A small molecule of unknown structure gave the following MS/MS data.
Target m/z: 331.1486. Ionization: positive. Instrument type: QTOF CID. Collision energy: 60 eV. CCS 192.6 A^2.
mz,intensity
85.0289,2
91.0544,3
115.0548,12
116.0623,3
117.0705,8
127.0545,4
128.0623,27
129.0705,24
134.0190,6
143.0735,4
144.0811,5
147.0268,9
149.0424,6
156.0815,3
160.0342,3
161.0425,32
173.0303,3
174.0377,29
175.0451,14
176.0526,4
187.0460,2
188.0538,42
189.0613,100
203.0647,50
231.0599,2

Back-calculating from [M+H]+, 331.1486 - 1.0073 yields a neutral mass of 330.1413 Da.
Mass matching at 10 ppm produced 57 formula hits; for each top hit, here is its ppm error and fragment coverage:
C9H24FN6O2PS +3.1 ppm, 94%
C18H22N2O2S +3.4 ppm, 99%
C10H18N8O5 +4.0 ppm, 98%
C8H20F2N8O2S +4.6 ppm, 99%
Rather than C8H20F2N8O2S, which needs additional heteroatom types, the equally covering C18H22N2O2S is selected (+3.4 ppm, RDBE 9).
Working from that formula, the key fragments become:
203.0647 C11H11N2S+, loss of C7H12O2
189.0613 C11H11NS+, loss of C7H12NO2
188.0538 C11H10NS+, loss of C7H13NO2
176.0526 C10H10NS+, loss of C8H13NO2
175.0451 C10H9NS+, loss of C8H14NO2
174.0377 C10H8NS+, loss of C8H15NO2
173.0303 C10H7NS+, loss of C8H16NO2
144.0811 C10H10N+, loss of C8H13NO2S
143.0735 C10H9N+, loss of C8H14NO2S
Product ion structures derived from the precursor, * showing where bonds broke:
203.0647 *NCc1ccc(-c2scnc2C)cc1
189.0613 *Cc1ccc(-c2scnc2C)cc1
188.0538 *Cc1ccc(-c2scnc2C)cc1
176.0526 *c1ccc(-c2scnc2C)cc1
Structure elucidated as Cc1ncsc1-c1ccc(CNC(=O)CCC2CCCO2)cc1; its formula is C18H22N2O2S.
Stereochemistry: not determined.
